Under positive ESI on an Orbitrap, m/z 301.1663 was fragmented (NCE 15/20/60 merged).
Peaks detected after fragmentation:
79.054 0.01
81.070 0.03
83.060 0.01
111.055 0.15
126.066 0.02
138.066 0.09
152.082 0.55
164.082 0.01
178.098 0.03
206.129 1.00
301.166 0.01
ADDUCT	[M+H]+
FORMULA	C16H20N4O2
SMILES	Cn1ccnc(N2CCCC(COc3ccncc3)C2)c1=O
